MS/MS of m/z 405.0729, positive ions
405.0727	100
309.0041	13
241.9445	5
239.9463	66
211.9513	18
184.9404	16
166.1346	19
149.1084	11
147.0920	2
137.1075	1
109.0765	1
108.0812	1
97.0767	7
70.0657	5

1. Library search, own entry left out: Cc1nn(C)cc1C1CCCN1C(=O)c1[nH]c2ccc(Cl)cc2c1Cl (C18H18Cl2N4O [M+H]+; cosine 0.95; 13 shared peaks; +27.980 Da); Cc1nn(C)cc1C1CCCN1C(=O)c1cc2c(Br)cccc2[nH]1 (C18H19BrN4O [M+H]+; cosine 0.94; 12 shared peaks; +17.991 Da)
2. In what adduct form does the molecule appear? [M+H]+
3. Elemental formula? C18H18BrFN4O
4. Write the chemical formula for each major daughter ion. 309.0041 C13H11BrFN2O+, 239.9463 C9H4BrFNO+, 211.9513 C8H4BrFN+
5. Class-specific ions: 70.0657 = pyrrolinium (proline/pyrrolidine immonium)
6. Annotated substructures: amide; benzene ring; indole; pyrrolidine; pyrazole; aryl fluoride; aryl bromide
7. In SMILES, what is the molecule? Cc1nn(C)cc1C1CCCN1C(=O)c1cc2c(F)cc(Br)cc2[nH]1
8. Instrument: Bruker timsTOF Pro 2
9. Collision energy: 20/40/60 eV combined
10. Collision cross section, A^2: 196.5
